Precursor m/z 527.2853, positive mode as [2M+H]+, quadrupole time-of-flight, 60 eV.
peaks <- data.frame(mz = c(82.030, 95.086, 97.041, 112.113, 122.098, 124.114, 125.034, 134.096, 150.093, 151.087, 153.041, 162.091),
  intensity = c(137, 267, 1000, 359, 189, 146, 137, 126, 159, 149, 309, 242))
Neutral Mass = 263.1382
Formula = C12H17N5O2
Fragments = 122.098 C8H12N+; 112.113 C7H14N+; 95.086 C7H11+
Smiles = NC(=O)Cn1cc(C(=O)NCC2(C3CC3)CC2)nn1
